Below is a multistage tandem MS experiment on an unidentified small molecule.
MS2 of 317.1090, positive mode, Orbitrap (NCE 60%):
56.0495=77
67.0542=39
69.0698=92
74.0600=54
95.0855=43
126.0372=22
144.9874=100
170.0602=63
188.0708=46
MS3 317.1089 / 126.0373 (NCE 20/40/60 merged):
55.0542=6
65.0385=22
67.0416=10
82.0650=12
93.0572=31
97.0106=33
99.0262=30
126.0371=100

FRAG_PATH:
C14H22ClN2O2S+, minus C8H14ClNO2 gives C6H8NS+
Anyone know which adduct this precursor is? [M+H]+. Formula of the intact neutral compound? C14H21ClN2O2S. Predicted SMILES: CC1(C)CC(NC(=O)NCCc2ccc(Cl)s2)CCO1.
